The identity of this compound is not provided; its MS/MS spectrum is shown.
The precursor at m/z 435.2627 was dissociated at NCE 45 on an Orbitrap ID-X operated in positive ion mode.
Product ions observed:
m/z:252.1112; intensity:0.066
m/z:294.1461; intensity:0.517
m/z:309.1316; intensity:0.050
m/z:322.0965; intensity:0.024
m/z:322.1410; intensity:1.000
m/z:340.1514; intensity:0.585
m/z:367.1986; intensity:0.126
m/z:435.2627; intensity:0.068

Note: [M+H]+ assumed; M = 435.2627 - 1.0073 = 434.2554 Da.
Taking C23H30N8O from the 36 candidates at 5 ppm (+2.7 ppm error, RDBE 13).
So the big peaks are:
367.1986 C18H23N8O+, loss of C5H8
322.1410 C16H16N7O+, loss of C7H15N
294.1461 C15H16N7+, loss of C8H15NO
Possible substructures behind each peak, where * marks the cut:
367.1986 *n1c(C(=O)N(C)C)cc2cnc(Nc3ccc(N4CCNCC4)cn3)nc21
322.1410 *C(=O)c1cc2cnc(Nc3ccc(N4CCNCC4)cn3)nc2n1*
294.1461 *c1cc2cnc(Nc3ccc(N4CCNCC4)cn3)nc2n1*
Compound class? Organoheterocyclic compounds > Diazinanes > Piperazines
The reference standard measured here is Ribociclib, C23H30N8O, CN(C)C(=O)c1cc2cnc(Nc3ccc(N4CCNCC4)cn3)nc2n1C1CCCC1.
